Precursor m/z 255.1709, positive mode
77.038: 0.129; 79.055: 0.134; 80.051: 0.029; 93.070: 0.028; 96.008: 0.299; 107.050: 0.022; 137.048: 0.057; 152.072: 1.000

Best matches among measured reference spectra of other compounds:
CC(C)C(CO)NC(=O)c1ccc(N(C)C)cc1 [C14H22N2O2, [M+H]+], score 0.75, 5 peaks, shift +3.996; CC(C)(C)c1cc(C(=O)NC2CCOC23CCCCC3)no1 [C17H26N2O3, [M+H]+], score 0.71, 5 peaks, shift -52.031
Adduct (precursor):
[M+H]+
Formulas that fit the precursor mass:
C13H22N2O3 (+2.3 ppm), C11H24F2N2S (+3.1 ppm), C11H19FN6 (-7.5 ppm); 8 CHNOPSFCl formulas within 10 ppm
What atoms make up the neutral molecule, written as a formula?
C13H22N2O3
Elemental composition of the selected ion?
C13H23N2O3+
Determine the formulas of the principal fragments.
152.072 C8H10NO2+; 137.048 C7H7NO2+; 96.008 C4H2NO2+
Canonical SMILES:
CC(C)(CO)CNC(=O)c1cc(C(C)(C)C)on1
Name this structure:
5-tert-butyl-N-(3-hydroxy-2,2-dimethylpropyl)-1,2-oxazole-3-carboxamide
Instrument:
Bruker timsTOF Pro 2
Which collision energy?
60 eV
CCS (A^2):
165.1
